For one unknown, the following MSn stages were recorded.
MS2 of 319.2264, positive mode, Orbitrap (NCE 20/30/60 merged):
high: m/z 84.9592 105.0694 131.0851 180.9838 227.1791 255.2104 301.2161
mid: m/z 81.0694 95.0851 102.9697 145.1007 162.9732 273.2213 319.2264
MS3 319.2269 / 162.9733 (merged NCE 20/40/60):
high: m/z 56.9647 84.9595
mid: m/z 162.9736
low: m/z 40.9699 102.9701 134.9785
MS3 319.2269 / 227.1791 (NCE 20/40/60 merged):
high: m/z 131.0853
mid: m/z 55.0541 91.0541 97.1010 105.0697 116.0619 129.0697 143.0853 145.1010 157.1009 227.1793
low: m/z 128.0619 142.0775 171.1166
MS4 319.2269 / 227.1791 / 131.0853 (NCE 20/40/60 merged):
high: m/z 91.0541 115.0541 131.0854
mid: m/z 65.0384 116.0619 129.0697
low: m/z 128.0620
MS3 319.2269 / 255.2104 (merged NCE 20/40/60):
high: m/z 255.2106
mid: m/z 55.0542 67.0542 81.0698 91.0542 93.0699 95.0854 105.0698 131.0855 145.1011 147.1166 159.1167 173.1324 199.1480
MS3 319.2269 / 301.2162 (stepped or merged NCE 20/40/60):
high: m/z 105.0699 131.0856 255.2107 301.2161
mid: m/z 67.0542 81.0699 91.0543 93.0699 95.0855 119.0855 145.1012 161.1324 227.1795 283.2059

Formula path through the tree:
C20H31O3+, minus C3H8O3 gives C17H23+, minus C7H12 gives C10H11+
C20H31O3+, minus CH4O3 gives C19H27+
C20H31O3+, minus H2O gives C20H29O2+
Adduct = [M+H]+
Formula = C20H30O3
Class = Lipids and lipid-like molecules > Prenol lipids
Np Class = Terpenoids / Diterpenoids / Norkaurane diterpenoids
Smiles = CC1(O)CC23CCC4C5(C)CCCC4(COC5=O)C2CCC1C3
Name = Tripterifordin
Main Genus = Tripterygium
